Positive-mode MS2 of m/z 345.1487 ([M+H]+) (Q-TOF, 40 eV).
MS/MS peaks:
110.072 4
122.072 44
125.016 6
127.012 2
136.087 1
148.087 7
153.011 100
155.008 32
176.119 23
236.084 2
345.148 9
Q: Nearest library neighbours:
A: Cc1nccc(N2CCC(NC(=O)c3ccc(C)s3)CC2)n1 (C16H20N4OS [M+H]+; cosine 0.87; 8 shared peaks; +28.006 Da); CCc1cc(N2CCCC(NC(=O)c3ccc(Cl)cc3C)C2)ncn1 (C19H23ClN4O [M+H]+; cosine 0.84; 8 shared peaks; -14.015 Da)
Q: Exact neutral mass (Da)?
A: 344.1404
Q: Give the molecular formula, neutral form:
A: C18H21ClN4O
Q: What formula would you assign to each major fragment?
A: 176.119 C10H14N3+; 153.011 C8H6ClO+; 148.087 C8H10N3+; 125.016 C7H6Cl+; 122.072 C6H8N3+; 110.072 C5H8N3+
Q: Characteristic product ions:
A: 125.016 = chlorobenzyl
Q: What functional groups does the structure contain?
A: amide; benzene ring; piperidine; pyrimidine; aryl chloride
Q: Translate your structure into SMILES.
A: Cc1cc(N2CCC(NC(=O)c3cccc(C)c3Cl)CC2)ncn1
